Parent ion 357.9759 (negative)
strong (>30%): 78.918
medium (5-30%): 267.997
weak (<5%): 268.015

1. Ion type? [M-H]-
2. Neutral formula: C13H14BrNO4S
3. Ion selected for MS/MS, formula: C13H13BrNO4S-
4. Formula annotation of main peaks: 267.997 C11H11BrNO2-, 78.918 Br-
5. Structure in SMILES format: c1cc(OC)cc(C(=O)NC2(C(=O)O)CCSC2)c1Br
6. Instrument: Bruker timsTOF Pro 2
7. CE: 40 eV
8. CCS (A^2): 175.1
